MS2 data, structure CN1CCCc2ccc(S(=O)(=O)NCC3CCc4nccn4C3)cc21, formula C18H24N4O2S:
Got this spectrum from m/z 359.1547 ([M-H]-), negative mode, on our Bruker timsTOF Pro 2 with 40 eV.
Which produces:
<masses>359.1551 225.0707 121.0768 210.0590 148.0765 80.0383 196.0412 196.0450 214.0614</masses>
<heights>100 68 53 22 20 10 5 5 2</heights>
<label>"C18H23N4O2S-" "" "C7H9N2-" "C10H12NO2S-" "" "C4H4N2-" "" "C9H10NO2S-" ""</label>
Collision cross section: 192.9
